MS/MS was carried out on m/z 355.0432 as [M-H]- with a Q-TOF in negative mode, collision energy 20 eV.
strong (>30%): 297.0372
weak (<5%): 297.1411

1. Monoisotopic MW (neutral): 356.0501
2. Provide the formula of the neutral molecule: C14H16N2O5S2
3. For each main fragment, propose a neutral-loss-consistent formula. 297.0372 C12H13N2O3S2-
4. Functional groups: carboxylic acid; sulfonamide; benzene ring; thiazole
5. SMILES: Cc1ncsc1CN(C)S(=O)(=O)c1ccc(OCC(=O)O)cc1
